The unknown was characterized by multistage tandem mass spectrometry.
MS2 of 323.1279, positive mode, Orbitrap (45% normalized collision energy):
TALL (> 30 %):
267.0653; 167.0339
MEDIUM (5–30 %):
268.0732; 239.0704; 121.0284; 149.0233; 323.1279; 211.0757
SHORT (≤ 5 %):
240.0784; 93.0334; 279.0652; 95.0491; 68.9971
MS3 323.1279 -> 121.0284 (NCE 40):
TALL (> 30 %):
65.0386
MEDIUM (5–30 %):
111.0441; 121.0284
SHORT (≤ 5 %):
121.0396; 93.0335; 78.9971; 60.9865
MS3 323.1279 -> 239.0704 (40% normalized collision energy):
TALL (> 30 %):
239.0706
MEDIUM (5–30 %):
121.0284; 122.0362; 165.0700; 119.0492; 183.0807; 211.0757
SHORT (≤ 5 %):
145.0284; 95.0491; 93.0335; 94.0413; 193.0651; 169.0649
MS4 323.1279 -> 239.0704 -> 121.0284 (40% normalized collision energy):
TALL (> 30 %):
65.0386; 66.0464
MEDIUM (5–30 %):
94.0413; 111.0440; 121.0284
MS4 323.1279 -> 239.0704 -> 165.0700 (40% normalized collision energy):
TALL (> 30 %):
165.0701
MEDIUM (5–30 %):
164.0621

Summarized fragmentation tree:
C20H19O4+ -(C5H8O)-> C15H11O3+ -(C2H2O3)-> C13H9+
1. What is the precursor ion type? [M+H]+
2. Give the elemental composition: C20H18O4
3. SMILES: CC(C)=CCc1cc2c(=O)cc(-c3ccc(O)cc3)oc2cc1O
4. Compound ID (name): Licoflavone A
5. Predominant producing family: Fabaceae
